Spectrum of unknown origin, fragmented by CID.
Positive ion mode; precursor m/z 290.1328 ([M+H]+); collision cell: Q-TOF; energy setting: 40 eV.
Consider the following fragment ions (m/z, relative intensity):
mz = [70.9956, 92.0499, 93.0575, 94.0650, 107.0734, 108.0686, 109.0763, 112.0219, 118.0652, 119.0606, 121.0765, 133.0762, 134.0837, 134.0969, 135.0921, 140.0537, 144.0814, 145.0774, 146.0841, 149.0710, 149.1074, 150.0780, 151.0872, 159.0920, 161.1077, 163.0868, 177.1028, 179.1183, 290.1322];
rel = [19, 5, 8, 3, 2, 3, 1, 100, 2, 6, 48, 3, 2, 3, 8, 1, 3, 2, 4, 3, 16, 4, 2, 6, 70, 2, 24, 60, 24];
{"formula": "C15H19N3OS", "smiles": "c1sc(C)nc1COC1CCN(c2ccnc(C)c2)C1"}
